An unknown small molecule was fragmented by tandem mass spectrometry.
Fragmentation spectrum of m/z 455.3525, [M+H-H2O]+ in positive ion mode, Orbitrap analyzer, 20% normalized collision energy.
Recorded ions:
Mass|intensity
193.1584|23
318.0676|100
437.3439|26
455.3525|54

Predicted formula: C30H48O4
Compound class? Lipids and lipid-like molecules > Prenol lipids
What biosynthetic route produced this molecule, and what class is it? Terpenoids / Triterpenoids
Inferred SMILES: C12(CO)CCC(C)(C)CC1=C1C=CC3C4(C)CCC(O)C(C)(CO)C4CCC3(C)C1(C)CC2O
Compound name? Saikogenin A
Which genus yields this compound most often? Bupleurum
